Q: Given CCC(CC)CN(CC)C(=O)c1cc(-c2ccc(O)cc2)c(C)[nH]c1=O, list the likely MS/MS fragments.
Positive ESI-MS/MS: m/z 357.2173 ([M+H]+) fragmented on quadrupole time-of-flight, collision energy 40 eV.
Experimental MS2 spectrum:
130.1592 34
145.0654 72
172.0764 80
200.0716 100
228.0667 999
Collision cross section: 191.0
